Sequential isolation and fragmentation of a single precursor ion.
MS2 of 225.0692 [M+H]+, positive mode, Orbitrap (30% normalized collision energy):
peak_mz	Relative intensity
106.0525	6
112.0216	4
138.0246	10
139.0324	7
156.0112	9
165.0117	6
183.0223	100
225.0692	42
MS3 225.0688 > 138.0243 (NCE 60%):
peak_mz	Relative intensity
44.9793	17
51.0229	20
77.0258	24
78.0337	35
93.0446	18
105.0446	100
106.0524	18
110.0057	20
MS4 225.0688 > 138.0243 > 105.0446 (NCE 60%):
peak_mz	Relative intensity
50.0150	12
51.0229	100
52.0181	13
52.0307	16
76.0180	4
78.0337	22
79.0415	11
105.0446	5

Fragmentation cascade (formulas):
C10H13N2O2S+ -(C4H7O2)-> C6H6N2S+ -(HS)-> C6H5N2+
Elemental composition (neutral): C10H12N2O2S. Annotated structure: CC(C)c1nn(C)c2sc(C(=O)O)cc12.
